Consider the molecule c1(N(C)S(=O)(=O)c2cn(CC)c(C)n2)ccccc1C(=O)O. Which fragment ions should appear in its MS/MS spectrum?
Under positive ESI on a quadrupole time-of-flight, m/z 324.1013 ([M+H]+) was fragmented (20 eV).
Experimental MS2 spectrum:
> 30 %: 306.0915 [C14H16N3O3S+], 242.1298 | 5–30 %: 324.1021 [C14H18N3O4S+], 173.0386, 151.0635 [C8H9NO2+], 134.0607 [C8H8NO+] | ≤ 5 %: 280.1122 [C13H18N3O2S+], 111.0924 [C6H11N2+]
